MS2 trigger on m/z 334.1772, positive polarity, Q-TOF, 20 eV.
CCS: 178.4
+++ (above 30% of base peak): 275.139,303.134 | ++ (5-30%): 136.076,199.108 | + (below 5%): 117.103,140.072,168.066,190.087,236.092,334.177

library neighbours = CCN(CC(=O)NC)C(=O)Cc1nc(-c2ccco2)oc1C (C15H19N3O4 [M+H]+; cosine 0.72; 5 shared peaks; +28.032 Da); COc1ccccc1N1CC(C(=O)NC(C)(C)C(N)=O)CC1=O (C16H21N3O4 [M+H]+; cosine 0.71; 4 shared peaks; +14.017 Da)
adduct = [M+H]+
candidate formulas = C17H23N3O4 (+3.2 ppm), C12H24ClN7O2 (+5.8 ppm), C14H27N3O4S (-6.9 ppm); 33 CHNOPSFCl formulas within 10 ppm
formula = C17H23N3O4
precursor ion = C17H24N3O4+
smiles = CCN(CC(=O)NC)C(=O)C1CC(=O)N(c2ccc(OC)cc2)C1
